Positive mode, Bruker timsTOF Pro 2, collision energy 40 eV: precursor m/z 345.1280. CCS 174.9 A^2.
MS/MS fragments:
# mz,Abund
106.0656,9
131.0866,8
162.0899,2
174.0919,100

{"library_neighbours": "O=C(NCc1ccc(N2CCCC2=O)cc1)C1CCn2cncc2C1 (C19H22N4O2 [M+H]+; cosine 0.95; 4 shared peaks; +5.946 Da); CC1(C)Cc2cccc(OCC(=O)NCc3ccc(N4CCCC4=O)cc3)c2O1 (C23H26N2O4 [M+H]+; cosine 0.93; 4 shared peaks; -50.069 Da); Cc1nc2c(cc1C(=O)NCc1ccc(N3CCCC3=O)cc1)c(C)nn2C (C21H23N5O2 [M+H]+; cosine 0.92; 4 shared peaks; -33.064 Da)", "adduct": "[M+H]+", "neutral_mass": "344.1195", "candidate_formulas": "C26H16O (+1.8 ppm), C18H20N2O3S (+3.7 ppm), C19H21O4P (+8.7 ppm); 77 CHNOPSFCl formulas within 10 ppm", "formula": "C18H20N2O3S", "precursor_ion": "C18H21N2O3S+", "fragments": "174.0919 C11H12NO+, 131.0866 C10H11+, 106.0656 C7H8N+", "rdbe": "10", "smiles": "Cc1occc1SCC(=O)NCc1ccc(N2CCCC2=O)cc1"}
